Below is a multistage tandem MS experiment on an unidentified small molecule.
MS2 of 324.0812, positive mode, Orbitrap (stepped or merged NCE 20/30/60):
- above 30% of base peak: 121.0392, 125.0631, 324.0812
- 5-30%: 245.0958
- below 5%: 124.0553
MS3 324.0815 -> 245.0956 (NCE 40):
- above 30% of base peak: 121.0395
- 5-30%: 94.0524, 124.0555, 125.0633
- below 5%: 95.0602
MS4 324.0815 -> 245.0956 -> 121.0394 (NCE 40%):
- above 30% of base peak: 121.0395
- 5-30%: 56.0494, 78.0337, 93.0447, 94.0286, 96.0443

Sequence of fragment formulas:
C14H15FN3O3S+ -(CH3O2S)-> C13H12FN3O+ -(C7H7FN)-> C6H5N2O+
What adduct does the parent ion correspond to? [M+H]+
Empirical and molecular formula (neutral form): C14H14FN3O3S
Candidate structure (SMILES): CS(=O)(=O)N(CC(=O)Nc1cccnc1)c1cccc(F)c1
Chemical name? 2-[3-fluoro(methylsulfonyl)anilino]-N-(3-pyridinyl)acetamide
